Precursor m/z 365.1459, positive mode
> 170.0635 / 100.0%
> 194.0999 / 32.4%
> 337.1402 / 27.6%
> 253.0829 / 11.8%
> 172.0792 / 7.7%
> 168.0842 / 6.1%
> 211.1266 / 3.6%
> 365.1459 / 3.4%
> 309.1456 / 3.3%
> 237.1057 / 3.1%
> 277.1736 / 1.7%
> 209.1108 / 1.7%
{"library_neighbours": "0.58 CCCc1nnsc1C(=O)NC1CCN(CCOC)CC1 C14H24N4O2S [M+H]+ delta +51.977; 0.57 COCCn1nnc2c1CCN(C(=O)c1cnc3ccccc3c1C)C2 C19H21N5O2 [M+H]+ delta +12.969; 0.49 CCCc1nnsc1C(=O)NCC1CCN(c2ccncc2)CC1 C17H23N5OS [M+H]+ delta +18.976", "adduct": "[M+H]+", "formula": "C17H24N4OS2", "smiles": "CCCc1nnsc1C(=O)NCCN1CCC(c2cccs2)CC1", "instrument": "Orbitrap ID-X", "collision_energy": "NCE 20%"}
